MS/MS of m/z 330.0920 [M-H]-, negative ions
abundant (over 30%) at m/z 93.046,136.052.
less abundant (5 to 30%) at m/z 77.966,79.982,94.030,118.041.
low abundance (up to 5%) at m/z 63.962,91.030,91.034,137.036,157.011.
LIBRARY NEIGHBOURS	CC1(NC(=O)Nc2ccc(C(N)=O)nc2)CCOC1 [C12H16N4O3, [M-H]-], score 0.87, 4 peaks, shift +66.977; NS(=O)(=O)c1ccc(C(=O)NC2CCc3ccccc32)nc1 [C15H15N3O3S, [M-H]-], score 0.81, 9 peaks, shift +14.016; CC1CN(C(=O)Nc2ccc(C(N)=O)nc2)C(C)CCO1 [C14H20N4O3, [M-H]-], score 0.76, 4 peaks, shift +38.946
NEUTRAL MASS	331.0991
CANDIDATE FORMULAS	C16H17N3O3S (+0.6 ppm), C16H14FN3O4 (+7.4 ppm), C11H15ClFN7O2 (+10.0 ppm); 66 CHNOPSFCl formulas within 10 ppm
FORMULA	C16H17N3O3S
PRECURSOR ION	C16H16N3O3S-
FRAGMENTS	93.046 C5H5N2-; 79.982 H2NO2S-; 77.966 NO2S-
SMILES	NS(=O)(=O)c1ccc(C(=O)NC2CCc3ccccc3C2)nc1
NAME	5-sulfamoyl-N-(1,2,3,4-tetrahydronaphthalen-2-yl)pyridine-2-carboxamide
INSTRUMENT	Bruker timsTOF Pro 2
COLLISION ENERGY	60 eV
CCS	188.9
